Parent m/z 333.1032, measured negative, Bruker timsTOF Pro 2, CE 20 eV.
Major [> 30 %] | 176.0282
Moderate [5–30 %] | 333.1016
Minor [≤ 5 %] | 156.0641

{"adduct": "[M-H]-", "formula": "C15H18N4O3S", "fragments": "176.0282 C8H6N3S-", "rdbe": "9", "groups": "alcohol, urea, benzene ring", "smiles": "O=C(NCC1(O)CCOCC1)Nc1nnc(-c2ccccc2)s1"}
